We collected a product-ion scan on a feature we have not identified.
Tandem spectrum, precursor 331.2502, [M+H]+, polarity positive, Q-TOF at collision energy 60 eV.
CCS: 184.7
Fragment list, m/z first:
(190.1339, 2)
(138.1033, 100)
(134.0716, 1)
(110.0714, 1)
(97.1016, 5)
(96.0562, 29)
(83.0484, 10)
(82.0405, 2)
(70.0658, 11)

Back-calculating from [M+H]+, 331.2502 - 1.0073 yields a neutral mass of 330.2429 Da.
Elemental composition C19H30N4O (+2.9 ppm, RDBE 7), picked from 10 formulas within 10 ppm.
Annotated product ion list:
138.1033 C7H12N3+, loss of C12H19NO
97.1016 C7H13+, loss of C12H18N4O
96.0562 C4H6N3+, loss of C15H25NO
83.0484 C5H7O+, loss of C14H24N4
70.0658 C4H8N+, loss of C15H23N3O; pyrrolinium (proline/pyrrolidine immonium)
The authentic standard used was 1-cycloheptanecarbonyl-2-{5H,6H,7H,8H,9H-[1,2,4]triazolo[4,3-a]azepin-3-yl}pyrrolidine, C19H30N4O, SMILES O=C(C1CCCCCC1)N1CCCC1c1nnc2n1CCCCC2.
